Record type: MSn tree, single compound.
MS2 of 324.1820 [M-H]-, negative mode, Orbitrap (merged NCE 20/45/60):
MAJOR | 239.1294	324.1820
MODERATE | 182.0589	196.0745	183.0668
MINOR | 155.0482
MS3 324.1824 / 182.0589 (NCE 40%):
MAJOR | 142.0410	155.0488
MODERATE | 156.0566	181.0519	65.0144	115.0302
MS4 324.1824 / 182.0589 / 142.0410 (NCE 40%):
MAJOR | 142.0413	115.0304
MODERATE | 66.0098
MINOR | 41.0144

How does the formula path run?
C18H22N5O-, minus C8H16NO gives C10H6N4-, minus C2H2N gives C8H4N3-
Q: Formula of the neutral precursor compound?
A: C18H23N5O
Q: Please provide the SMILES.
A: CCCNC(=O)c1c(N)n(CC(C)C)c2nc3ccccc3nc12
